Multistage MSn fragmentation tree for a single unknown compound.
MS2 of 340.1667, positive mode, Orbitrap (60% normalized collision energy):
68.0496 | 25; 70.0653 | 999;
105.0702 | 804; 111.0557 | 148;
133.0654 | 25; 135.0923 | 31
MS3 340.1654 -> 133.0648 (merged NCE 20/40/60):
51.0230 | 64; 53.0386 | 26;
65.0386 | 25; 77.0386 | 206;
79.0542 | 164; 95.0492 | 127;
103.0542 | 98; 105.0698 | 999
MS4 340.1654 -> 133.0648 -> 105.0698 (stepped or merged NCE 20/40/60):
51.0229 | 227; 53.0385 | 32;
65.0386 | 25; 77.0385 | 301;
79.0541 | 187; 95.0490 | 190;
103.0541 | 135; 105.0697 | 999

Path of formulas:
C19H22N3O3+ -(C10H13N3O2)-> C9H9O+ -(CO)-> C8H9+
{"adduct": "[M+H]+", "formula": "C19H21N3O3", "smiles": "Cc1ccc(OC2CCN(C(=O)C3Cc4ccccc4CO3)C2)nn1"}
